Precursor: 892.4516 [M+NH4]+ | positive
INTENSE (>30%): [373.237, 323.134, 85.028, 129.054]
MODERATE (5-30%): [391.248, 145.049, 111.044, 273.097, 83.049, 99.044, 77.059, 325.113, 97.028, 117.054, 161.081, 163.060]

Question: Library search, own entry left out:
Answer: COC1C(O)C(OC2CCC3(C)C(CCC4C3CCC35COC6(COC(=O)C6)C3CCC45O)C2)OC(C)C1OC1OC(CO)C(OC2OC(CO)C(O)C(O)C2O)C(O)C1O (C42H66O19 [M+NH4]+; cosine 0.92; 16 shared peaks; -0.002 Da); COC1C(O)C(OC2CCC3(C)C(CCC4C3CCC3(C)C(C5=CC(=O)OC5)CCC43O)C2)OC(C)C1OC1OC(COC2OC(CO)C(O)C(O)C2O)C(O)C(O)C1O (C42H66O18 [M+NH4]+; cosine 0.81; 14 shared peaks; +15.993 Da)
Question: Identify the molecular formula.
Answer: C42H66O19
Question: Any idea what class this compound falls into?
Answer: Carbohydrates and carbohydrate conjugates
Question: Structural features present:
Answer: lactone, alcohol, methoxy, glycoside
Question: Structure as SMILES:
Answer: CC12CCC3C4(C)CCC(OC5OC(C)C(OC6OC(CO)C(OC7OC(CO)C(O)C(O)C7O)C(O)C6O)C(OC)C5O)CC4CCC34CCC1C1(COC(=O)C1)OC24O
Question: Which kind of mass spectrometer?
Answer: Orbitrap ID-X
Question: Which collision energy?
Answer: NCE 15/20/60 merged
